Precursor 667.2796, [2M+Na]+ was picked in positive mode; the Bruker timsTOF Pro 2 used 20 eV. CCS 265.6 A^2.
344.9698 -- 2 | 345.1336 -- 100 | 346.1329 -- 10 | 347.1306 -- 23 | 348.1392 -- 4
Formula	C17H23ClN2O2
Rdbe	7
